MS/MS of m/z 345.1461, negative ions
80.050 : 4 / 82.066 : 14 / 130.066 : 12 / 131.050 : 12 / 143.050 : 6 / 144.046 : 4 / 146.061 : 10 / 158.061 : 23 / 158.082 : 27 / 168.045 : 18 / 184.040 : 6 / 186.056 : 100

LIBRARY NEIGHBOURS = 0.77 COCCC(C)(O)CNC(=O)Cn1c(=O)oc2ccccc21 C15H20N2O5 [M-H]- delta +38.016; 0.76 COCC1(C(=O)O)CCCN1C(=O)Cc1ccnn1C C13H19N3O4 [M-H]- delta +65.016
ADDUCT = [M-H]-
CANDIDATE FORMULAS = C11H22N8O3S (-0.5 ppm), C12H28Cl2N4O3 (-1.4 ppm), C18H22N2O5 (+1.5 ppm), C12H23N6O4P (+4.4 ppm), C11H22F4N6S (-8.4 ppm); 68 CHNOPSFCl formulas within 10 ppm
FORMULA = C18H22N2O5
PRECURSOR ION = C18H21N2O5-
SMILES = COCC1(C(=O)O)CCCN1C(=O)CN1C(=O)CCc2ccccc21
INSTRUMENT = Bruker timsTOF Pro 2
COLLISION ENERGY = 40 eV
CCS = 183.7
